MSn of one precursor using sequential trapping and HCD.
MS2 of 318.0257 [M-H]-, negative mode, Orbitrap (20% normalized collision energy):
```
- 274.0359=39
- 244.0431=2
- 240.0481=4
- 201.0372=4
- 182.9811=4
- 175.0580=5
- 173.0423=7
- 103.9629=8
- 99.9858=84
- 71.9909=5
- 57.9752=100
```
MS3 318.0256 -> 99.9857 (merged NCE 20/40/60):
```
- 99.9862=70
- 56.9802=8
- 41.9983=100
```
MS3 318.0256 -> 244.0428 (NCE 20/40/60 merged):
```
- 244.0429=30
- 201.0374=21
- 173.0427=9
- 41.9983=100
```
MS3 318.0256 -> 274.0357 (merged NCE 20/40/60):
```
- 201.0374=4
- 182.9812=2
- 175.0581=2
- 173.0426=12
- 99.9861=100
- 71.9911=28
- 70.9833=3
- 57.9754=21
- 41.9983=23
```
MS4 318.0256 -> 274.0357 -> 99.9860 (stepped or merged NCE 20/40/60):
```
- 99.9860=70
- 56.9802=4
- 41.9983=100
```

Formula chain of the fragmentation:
C15H12NO3S2- -(C12H10O2S)-> C3H2NOS-
C15H12NO3S2- -(C2H2OS)-> C13H10NO2S-
C15H12NO3S2- -(CO2)-> C14H12NOS2- -(C11H10S)-> C3H2NOS-
- Chemical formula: C15H13NO3S2
- Can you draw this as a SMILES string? CC(=Cc1ccccc1)C=C1SC(=S)N(CC(=O)O)C1=O
- Substance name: Epalrestate
